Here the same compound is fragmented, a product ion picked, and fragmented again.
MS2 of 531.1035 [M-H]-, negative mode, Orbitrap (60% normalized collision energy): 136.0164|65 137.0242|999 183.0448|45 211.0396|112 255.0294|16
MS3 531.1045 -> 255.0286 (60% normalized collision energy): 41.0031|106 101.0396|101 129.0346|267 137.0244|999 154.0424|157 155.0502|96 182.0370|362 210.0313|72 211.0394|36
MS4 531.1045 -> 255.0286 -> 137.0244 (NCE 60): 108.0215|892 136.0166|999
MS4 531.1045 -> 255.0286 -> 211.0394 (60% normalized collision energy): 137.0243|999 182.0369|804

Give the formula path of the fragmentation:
C27H19N2O10- -(C13H12N2O5)-> C14H7O5- -(C7H2O2)-> C7H5O3-
C27H19N2O10- -(C13H12N2O5)-> C14H7O5- -(CO2)-> C13H7O3-
Q: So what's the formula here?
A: C27H20N2O10
Q: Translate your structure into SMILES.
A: COc1ccc(C(=O)OC2C=COC=C3C=C4C(=O)N(C)C(=O)C(=O)N4C32)cc1Oc1cc(C=O)ccc1O
Q: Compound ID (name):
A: Dethiosecoemestrin
